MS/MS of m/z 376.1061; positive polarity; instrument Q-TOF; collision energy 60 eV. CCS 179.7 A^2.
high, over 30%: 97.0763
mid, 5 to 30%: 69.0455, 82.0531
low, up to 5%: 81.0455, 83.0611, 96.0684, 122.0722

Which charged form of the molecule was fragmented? [M+H]+. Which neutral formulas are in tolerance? C10H20Cl2FN7O3 (-0.1 ppm), C14H19FN3O6P (-1.9 ppm), C16H14FN5O5 (+2.5 ppm), C14H16F3N5O2S (+3.0 ppm); 127 CHNOPSFCl formulas within 10 ppm. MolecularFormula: C14H16F3N5O2S. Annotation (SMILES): c1cc(S(=O)(=O)N2CCN(C)C(c3ncc[nH]3)C2)cnc1C(F)(F)F.
